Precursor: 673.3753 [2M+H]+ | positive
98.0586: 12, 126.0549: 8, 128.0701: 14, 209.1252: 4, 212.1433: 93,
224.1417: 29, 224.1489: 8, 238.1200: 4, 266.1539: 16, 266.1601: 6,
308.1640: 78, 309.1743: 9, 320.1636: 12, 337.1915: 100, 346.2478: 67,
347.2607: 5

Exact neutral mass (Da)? 336.1838
Best-fit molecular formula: C21H24N2O2
Proper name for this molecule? 5-[4-(naphthalen-1-yl)piperidine-1-carbonyl]piperidin-2-one
Any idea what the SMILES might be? O=C1CCC(C(=O)N2CCC(c3cccc4ccccc34)CC2)CN1
Instrument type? Bruker timsTOF Pro 2
CE: 60 eV
Collision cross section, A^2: 257.9
